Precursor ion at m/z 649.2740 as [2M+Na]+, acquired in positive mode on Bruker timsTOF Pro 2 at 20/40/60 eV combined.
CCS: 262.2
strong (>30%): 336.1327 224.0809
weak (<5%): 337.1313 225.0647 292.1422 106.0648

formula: C17H19N3O3
rdbe: 10
smiles: Cc1ccccc1-n1cc(C(=O)NC(C)(C(=O)O)C2CC2)cn1
